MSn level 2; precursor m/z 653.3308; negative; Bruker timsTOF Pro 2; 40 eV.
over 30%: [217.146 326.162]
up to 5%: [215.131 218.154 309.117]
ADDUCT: [2M-H]-
FORMULA: C17H21N5O2
FRAGMENTS: 326.162 C17H20N5O2-; 217.146 C12H17N4-; 215.131 C12H15N4-
RDBE: 10
GROUPS: amide; pyrrolidine
SMILES: O=C(Cc1ccon1)N1CC(c2nc(C3CC3)n[nH]2)C(C2CC2)C1
